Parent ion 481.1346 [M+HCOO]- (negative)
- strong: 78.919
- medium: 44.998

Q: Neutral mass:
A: 436.1362
Q: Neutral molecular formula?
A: C21H29BrN2O3
Q: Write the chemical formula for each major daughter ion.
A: 78.919 Br-
Q: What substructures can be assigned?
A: amide, lactam, benzene ring, aryl bromide
Q: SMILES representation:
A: CC(C)CN1CC(C(=O)NCC2(c3ccc(Br)cc3)CCOCC2)CC1=O
Q: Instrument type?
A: Orbitrap ID-X
Q: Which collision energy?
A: 60% (normalized)
